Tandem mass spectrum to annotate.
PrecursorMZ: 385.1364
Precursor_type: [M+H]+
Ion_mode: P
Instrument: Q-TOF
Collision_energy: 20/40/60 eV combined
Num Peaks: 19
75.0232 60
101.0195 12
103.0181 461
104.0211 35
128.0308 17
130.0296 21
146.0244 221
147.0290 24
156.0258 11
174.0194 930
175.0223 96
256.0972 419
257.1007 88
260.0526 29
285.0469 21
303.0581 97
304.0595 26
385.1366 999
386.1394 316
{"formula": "C21H18F2N2O3", "name": "2-cyclohexyl-N-(2,5-difluorophenyl)-1,3-dioxo-2,3-dihydro-1H-isoindole-5-carboxamide", "smiles": "O=C(Nc1cc(F)ccc1F)c1ccc2c(c1)C(=O)N(C1CCCCC1)C2=O"}
